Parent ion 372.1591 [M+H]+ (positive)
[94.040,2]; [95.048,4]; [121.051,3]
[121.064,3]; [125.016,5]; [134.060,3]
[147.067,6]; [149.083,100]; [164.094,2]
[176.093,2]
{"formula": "C19H22ClN5O", "diagnostic_ions": "125.016 = chlorobenzyl", "rdbe": "11", "groups": "benzene ring, aryl chloride", "smiles": "CCc1nnc2ccc(NCC3(c4cccc(Cl)c4)CCOCC3)nn12", "instrument": "Bruker timsTOF Pro 2", "collision_energy": "60 eV", "ccs": "186.4"}
